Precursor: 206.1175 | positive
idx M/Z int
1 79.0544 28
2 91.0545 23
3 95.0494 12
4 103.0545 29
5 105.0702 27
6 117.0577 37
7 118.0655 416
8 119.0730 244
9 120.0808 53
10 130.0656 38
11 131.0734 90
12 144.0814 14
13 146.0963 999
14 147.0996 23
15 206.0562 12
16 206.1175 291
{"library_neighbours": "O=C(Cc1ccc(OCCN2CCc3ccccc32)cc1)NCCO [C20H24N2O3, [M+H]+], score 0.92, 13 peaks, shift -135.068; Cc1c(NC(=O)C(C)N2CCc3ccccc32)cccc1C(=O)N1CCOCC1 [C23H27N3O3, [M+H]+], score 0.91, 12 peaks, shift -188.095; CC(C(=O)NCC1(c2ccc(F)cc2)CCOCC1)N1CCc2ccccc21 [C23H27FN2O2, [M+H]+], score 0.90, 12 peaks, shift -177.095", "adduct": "[M+H]+", "neutral_mass": "205.1103", "candidate_formulas": "C12H15NO2 (-0.3 ppm), C5H15N7S (-3.6 ppm), C7H16ClN5 (+3.9 ppm)", "formula": "C12H15NO2", "precursor_ion": "C12H16NO2+", "fragments": "146.0963 C10H12N+; 131.0734 C9H9N+; 130.0656 C9H8N+; 120.0808 C8H10N+; 119.0730 C8H9N+; 118.0655 C8H8N+; 117.0577 C8H7N+", "neutral_losses": "C2H4O2 (acetic acid) to 146.0963", "diagnostic_ions": "91.0545 = benzyl/tropylium", "smiles": "OC(=O)CC(C)N1CCc2ccccc21", "name": "3-(2,3-dihydro-1H-indol-1-yl)butanoic acid", "instrument": "Orbitrap ID-X", "collision_energy": "NCE 20/30/60 merged"}
